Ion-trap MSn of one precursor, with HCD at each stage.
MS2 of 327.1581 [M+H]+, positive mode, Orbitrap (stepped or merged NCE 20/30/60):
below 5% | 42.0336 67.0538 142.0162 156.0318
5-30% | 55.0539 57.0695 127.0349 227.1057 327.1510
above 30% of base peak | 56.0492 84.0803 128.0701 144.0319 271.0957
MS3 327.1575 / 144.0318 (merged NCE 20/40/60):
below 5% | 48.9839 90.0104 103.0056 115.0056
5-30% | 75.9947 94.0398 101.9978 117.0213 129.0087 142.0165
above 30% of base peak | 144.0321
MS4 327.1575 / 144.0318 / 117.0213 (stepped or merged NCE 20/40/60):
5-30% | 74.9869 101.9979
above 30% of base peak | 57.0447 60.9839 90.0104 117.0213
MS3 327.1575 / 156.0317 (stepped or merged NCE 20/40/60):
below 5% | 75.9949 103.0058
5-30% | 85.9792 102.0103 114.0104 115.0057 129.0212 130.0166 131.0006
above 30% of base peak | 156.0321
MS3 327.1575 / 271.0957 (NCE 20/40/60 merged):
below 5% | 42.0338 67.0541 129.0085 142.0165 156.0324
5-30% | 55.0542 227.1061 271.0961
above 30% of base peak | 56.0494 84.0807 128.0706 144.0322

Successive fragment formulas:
C15H24ClN4O2+, minus C10H17NO2 gives C5H7ClN3+, minus CHN gives C4H6ClN2+
C15H24ClN4O2+, minus C9H17NO2 gives C6H7ClN3+
C15H24ClN4O2+, minus C4H8 gives C11H16ClN4O2+
FORMULA	C15H23ClN4O2
SMILES	CN(c1ncc(Cl)cn1)C1CCN(C(=O)OC(C)(C)C)CC1
